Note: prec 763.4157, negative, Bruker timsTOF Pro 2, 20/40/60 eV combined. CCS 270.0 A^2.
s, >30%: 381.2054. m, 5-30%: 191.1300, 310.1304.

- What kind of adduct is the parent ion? [2M-H]-
- Neutral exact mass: 382.2117
- Best-fit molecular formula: C20H26N6O2
- Groups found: amide; piperidine; pyrrolidine
- Top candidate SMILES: O=C(c1c[nH]c(C(=O)N2CCCC2)c1)N1CCCC(c2n[nH]c(C3CC3)n2)C1
- Identify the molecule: 3-(5-cyclopropyl-1H-1,2,4-triazol-3-yl)-1-[5-(pyrrolidine-1-carbonyl)-1H-pyrrole-3-carbonyl]piperidine
